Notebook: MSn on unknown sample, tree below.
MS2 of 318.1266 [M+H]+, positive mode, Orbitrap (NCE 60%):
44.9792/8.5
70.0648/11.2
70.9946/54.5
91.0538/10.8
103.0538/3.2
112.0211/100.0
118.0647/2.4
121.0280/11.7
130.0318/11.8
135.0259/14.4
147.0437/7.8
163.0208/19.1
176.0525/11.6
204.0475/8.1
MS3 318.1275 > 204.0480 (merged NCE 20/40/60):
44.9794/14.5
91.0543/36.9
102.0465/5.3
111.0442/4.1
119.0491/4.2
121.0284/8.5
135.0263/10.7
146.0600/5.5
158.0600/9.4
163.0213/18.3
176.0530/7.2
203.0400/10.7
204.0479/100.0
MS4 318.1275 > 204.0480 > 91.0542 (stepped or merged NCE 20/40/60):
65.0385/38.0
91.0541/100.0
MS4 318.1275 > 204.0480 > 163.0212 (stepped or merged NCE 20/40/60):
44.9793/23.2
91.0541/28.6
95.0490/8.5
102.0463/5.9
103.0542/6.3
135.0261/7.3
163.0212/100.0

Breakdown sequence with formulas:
C16H20N3O2S+ -(C5H10N2O)-> C11H10NOS+ -(C4H3NOS)-> C7H7+
C16H20N3O2S+ -(C5H10N2O)-> C11H10NOS+ -(C2H3N)-> C9H7OS+
{"formula": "C16H19N3O2S", "smiles": "O=C(NC1CCNC1)c1cccc(OCc2csc(C)n2)c1"}
